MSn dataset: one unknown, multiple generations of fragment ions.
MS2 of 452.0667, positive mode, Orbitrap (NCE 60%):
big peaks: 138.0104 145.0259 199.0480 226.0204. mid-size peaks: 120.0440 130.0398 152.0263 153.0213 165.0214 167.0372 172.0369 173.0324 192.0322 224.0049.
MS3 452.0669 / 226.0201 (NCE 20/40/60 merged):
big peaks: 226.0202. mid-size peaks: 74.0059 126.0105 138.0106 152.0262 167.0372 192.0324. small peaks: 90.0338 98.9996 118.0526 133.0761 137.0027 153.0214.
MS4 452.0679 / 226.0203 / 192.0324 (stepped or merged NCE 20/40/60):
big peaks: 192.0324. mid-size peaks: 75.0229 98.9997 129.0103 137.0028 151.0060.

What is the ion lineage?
C18H14ClF3N7S+, minus C9H5F3N4 gives C9H9ClN3S+, minus H2S gives C9H7ClN3+
1. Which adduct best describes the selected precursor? [M+H]+
2. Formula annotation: C18H13ClF3N7S
3. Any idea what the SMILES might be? Cn1c(SCc2nnnn2-c2ccc(C(F)(F)F)cc2)nnc1-c1ccccc1Cl
